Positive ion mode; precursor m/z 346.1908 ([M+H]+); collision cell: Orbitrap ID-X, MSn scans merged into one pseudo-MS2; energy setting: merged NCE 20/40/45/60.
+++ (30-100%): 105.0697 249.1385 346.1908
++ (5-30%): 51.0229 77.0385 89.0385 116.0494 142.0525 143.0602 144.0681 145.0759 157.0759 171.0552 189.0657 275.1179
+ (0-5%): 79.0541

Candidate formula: C22H23N3O
MS2 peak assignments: 275.1179 C18H15N2O+; 249.1385 C17H17N2+; 171.0552 C10H7N2O+; 157.0759 C10H9N2+; 144.0681 C9H8N2+; 143.0602 C9H7N2+; 142.0525 C9H6N2+; 105.0697 C8H9+
Can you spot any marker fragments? 77.0385 = phenyl
Substructures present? amide, benzene ring, pyridine
Which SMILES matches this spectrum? Cc1ccccc1Cn1cc(-c2ccncc2)cc1C(=O)NCC1CC1
Best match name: N-(CYCLOPROPYLMETHYL)-1-[(2-METHYLPHENYL)METHYL]-4-(PYRIDIN-4-YL)-1H-PYRROLE-2-CARBOXAMIDE
